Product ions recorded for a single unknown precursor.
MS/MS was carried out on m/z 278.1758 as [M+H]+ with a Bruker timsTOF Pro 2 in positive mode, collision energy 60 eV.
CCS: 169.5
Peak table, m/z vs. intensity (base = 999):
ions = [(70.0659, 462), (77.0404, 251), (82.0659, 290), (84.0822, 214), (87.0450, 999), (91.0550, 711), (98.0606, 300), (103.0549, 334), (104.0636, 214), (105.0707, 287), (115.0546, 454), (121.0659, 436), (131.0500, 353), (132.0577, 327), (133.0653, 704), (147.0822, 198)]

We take [M+H]+, so the intact neutral weighs 278.1758 - 1.0073 = 277.1685 Da.
Candidates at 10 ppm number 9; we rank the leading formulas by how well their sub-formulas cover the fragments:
C16H23NO3 +2.6 ppm, 96%
C14H20FN5 -6.3 ppm, 71%
C9H20FN7O2 +8.2 ppm, 50%
C10H24N5O2P +6.4 ppm, 47%
Evidence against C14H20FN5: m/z 87.0450 is matched only by C4H7O2+ from C16H23NO3.
C16H23NO3 accounts for the largest share of fragment intensity and is selected (+2.6 ppm, RDBE 6).
Candidate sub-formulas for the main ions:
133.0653 C9H9O+, loss of C7H15NO2
115.0546 C9H7+, loss of C7H17NO3
91.0550 C7H7+, loss of C9H17NO3; benzyl/tropylium
87.0450 C4H7O2+, loss of C12H17NO
70.0659 C4H8N+, loss of C12H16O3
Annotation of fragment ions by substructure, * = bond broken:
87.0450 *CCCC(=O)O
Compound: COc1ccc(C2CCN(CCCC(=O)O)CC2)cc1; Formula: C16H23NO3
